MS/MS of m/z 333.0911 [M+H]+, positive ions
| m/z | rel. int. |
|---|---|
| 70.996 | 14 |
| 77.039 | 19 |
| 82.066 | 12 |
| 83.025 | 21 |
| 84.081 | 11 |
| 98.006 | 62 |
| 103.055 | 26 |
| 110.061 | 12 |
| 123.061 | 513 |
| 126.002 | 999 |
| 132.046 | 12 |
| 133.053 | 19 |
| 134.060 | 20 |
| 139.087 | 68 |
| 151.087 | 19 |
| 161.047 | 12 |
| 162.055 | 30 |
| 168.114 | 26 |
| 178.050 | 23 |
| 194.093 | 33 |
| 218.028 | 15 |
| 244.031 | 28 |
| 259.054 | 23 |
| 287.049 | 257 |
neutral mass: 332.0831
formula: C16H16N2O4S
rdbe: 10
groups: ester; amide; benzene ring; thiazole
name: ethyl 4-(4-methyl-1,3-thiazole-5-carbonyl)-3,4-dihydro-2H-1,4-benzoxazine-6-carboxylate
smiles: CCOC(=O)c1ccc2c(c1)N(C(=O)c1scnc1C)CCO2
instrument: Bruker timsTOF Pro 2
collision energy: 40 eV
ccs: 176.3
